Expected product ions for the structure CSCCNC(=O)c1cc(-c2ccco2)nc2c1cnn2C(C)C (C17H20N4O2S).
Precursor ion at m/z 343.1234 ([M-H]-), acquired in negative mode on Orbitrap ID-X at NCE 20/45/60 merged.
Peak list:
46.9956 → 8 CH3S-
83.0610 → 4
183.0432 → 12 C10H5N3O-
184.0506 → 3 C10H6N3O-
186.0304 → 2
226.0981 → 17 C13H12N3O-
343.1234 → 100 C17H19N4O2S-
